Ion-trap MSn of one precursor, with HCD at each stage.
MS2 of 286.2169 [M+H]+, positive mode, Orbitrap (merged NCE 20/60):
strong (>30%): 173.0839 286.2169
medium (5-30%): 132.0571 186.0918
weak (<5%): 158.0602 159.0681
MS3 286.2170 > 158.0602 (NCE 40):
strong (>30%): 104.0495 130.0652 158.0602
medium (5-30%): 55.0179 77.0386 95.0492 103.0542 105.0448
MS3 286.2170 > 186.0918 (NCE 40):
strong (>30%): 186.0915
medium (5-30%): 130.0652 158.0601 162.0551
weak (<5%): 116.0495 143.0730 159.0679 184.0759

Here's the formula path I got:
C19H28NO+ -(C9H20)-> C10H8NO+
C19H28NO+ -(C7H16)-> C12H12NO+
Assigned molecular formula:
C19H27NO
What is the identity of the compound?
1-Methyl-2-nonylquinolin-4(1H)-one
In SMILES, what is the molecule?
CCCCCCCCCc1cc(=O)c2ccccc2n1C
Most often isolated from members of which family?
Rutaceae
